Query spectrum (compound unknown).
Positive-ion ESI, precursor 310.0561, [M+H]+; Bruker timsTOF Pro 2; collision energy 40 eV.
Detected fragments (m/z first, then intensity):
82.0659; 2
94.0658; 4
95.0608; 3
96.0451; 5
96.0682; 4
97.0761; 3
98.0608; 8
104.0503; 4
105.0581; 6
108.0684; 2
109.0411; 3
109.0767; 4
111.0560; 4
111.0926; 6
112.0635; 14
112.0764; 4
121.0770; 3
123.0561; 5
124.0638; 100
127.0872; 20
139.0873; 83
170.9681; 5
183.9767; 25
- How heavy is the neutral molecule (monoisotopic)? 309.0477
- State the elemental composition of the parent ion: C13H17BrN3O+
- Identify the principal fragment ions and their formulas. 183.9767 C7H7BrN+; 170.9681 C6H6BrN+; 139.0873 C7H11N2O+; 127.0872 C6H11N2O+; 124.0638 C6H8N2O+; 112.0635 C5H8N2O+; 111.0926 C6H11N2+; 105.0581 C7H7N+
- m/z 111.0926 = C6H11N2+
- What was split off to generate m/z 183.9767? C6H10N2O
- What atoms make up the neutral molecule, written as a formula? C13H16BrN3O
- What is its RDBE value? 7
- Functional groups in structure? methoxy; aniline nitrogen; benzene ring; pyrazole; aryl bromide
- Deduced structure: c1(NCc2c(C)nn(C)c2OC)ccc(Br)cc1
- Identity: 4-bromo-N-[(5-methoxy-1,3-dimethyl-1H-pyrazol-4-yl)methyl]aniline
